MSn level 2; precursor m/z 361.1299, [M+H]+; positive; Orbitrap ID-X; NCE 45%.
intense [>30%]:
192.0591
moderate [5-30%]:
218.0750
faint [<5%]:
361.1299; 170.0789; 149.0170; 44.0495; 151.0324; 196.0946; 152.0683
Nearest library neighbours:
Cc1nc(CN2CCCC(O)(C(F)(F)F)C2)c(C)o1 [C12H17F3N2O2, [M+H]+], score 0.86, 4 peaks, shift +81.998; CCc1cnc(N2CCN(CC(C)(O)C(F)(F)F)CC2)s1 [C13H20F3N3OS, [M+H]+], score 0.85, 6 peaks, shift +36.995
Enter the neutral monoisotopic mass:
360.1232
Candidate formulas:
C13H16N10OS (-0.8 ppm), C13H22ClN6O2P (-1.2 ppm), C15H19F3N4OS (-1.5 ppm), C14H26F2O4S2 (-4.0 ppm), C16H24O7S (-4.6 ppm); 51 CHNOPSFCl formulas within 5 ppm
Which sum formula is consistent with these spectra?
C15H19F3N4OS
Exercise: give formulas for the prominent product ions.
218.0750 C11H12N3S+, 192.0591 C9H10N3S+
Neutral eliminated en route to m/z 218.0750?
C4H8F3NO
Substructures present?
alcohol; tertiary amine; piperazine; thiophene; pyrimidine; trifluoromethyl
SMILES:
Cc1cc2c(N3CCN(CC(C)(O)C(F)(F)F)CC3)ncnc2s1
